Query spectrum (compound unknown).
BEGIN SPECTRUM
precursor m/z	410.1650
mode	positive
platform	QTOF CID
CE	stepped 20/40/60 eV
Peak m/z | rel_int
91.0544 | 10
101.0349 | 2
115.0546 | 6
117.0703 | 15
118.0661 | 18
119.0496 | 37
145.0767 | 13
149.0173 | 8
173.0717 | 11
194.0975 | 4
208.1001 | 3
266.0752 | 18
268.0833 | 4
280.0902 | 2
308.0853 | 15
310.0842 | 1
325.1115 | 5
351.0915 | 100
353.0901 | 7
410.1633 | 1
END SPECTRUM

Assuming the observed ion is [M+H]+, M is 410.1650 - 1.0073 = 409.1577 Da.
Formula: C21H23N5O2S, +1.2 ppm, RDBE 13 (one of 137 candidates at 10 ppm).
Interpreting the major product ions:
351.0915 C18H15N4O2S+, loss of C3H9N
325.1115 C17H17N4OS+, loss of C4H7NO
308.0853 C17H14N3OS+, loss of C4H10N2O
266.0752 C15H12N3S+, loss of C6H12N2O2
91.0544 C7H7+, loss of C14H17N5O2S
Substructure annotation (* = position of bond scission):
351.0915 *C(=O)NC(=O)CSc1nnc(-c2cccc(C)c2)n1-c1ccccc1
325.1115 *NC(=O)CSc1nnc(-c2cccc(C)c2)n1-c1ccccc1
308.0853 *C(=O)CSc1nnc(-c2cccc(C)c2)n1-c1ccccc1
266.0752 *Sc1nnc(-c2cccc(C)c2)n1-c1ccccc1
Pretty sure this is 1-(2-{[5-(3-methylphenyl)-4-phenyl-4H-1,2,4-triazol-3-yl]sulfanyl}acetyl)-3-(propan-2-yl)urea, C21H23N5O2S, SMILES c1cccc(-n2c(SCC(=O)NC(=O)NC(C)C)nnc2-c2cccc(C)c2)c1.
